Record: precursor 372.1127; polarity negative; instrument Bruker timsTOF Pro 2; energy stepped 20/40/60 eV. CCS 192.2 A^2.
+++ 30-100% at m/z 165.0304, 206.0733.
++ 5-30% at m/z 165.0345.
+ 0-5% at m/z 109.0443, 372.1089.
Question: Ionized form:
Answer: [M-H]-
Question: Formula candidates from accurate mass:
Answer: C19H20ClN3O3 (+1.8 ppm), C11H25Cl2N7OS (-5.0 ppm), C15H26Cl2FNO4 (-6.2 ppm); 103 CHNOPSFCl formulas within 10 ppm
Question: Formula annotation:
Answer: C19H20ClN3O3
Question: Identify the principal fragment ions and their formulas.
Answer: 206.0733 C12H13ClN-, 165.0304 C7H5N2O3-
Question: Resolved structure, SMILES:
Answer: Cn1c(=O)ccn(CC(=O)N2CC3(CCCC3)c3cccc(Cl)c32)c1=O
